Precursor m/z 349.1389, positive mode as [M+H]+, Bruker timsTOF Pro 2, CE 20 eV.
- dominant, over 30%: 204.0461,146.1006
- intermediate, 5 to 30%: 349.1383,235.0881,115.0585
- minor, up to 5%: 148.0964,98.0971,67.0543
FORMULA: C18H21FN2O2S
GROUPS: amide; thioether; benzene ring; pyridine; aryl fluoride
SMILES: CSC1CCCC1N(C)C(=O)c1c[nH]c2c(C)cc(F)cc2c1=O
